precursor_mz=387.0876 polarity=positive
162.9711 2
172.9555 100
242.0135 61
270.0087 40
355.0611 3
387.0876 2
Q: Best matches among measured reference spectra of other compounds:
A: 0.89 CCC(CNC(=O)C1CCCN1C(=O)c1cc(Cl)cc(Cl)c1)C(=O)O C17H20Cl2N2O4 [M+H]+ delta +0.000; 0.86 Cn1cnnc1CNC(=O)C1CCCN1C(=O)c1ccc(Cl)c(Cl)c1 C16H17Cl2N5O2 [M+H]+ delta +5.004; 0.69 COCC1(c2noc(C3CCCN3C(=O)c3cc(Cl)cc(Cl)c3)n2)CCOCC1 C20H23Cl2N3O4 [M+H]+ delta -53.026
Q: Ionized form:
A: [M+H]+
Q: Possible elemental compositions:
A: C24H10N4O2 (-0.1 ppm), C17H20Cl2N2O4 (+0.8 ppm), C11H21ClF2O10 (+3.1 ppm), C19H10F4N4O (+3.2 ppm); 99 CHNOPSFCl formulas within 5 ppm
Q: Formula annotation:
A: C17H20Cl2N2O4
Q: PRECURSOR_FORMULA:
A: C17H21Cl2N2O4+
Q: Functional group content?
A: ester; amide; methoxy; benzene ring; pyrrolidine; aryl chloride
Q: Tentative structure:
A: COC(=O)C(C)CNC(=O)C1CCCN1C(=O)c1cc(Cl)cc(Cl)c1
Q: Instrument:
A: Orbitrap ID-X
Q: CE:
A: NCE 15/20/60 merged
